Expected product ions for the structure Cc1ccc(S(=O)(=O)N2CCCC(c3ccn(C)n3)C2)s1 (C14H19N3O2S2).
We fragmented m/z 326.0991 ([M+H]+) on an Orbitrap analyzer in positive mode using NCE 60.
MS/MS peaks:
53.0383 0.07 / 56.0492 0.06 / 57.0570 0.15 / 67.0539 0.04 / 85.0103 0.08 / 94.0649 0.09 / 95.0601 1.00 / 96.0679 0.09 / 97.0104 0.10 / 97.0757 0.05 / 108.0805 0.05 / 109.0758 0.42 / 113.0054 0.27 / 121.0759 0.08 / 122.0837 0.05 / 133.0759 0.06 / 135.0916 0.36 / 136.0868 0.06 / 160.9726 0.27 / 164.1183 0.11
